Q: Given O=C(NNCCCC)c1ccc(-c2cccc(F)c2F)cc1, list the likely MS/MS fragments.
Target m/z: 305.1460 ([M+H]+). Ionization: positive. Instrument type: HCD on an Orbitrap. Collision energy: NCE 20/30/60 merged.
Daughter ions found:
abundant (over 30%): 249.0836 [C13H11F2N2O+]; 305.1465 [C17H19F2N2O+]
less abundant (5 to 30%): 45.0447 [CH5N2+]; 57.0698 [C4H9+]; 59.0239 [CH3N2O+]; 171.0605 [C12H8F+]; 188.0434 [C12H6F2+]; 189.0511 [C12H7F2+]; 191.0668 [C12H9F2+]; 217.0463 [C13H7F2O+]
low abundance (up to 5%): 41.0385 [C3H5+]; 177.0512
